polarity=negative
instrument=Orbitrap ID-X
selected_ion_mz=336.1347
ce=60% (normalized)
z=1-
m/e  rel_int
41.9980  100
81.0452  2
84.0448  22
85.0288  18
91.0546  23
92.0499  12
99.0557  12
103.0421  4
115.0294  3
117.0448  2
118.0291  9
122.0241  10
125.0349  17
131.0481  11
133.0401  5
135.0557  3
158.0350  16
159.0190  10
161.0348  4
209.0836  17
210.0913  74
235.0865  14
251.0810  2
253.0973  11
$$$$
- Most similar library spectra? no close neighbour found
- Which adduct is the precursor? [M-H]-
- Formula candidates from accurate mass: C11H23N5O5S (0.0 ppm), C16H23ClF3NO (-0.1 ppm), C19H19N3O3 (-2.0 ppm), C14H22F3N3OS (-4.7 ppm); 25 CHNOPSFCl formulas within 5 ppm
- Formula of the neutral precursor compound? C19H19N3O3
- Are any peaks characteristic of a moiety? 41.9980 = cyanate
- Deduced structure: Cc1ccccc1C(=O)Nc1ccc(C(=O)NNC(=O)C2CC2)cc1
- Common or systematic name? N-(4-{[2-(cyclopropylcarbonyl)hydrazino]carbonyl}phenyl)-2-methylbenzamide
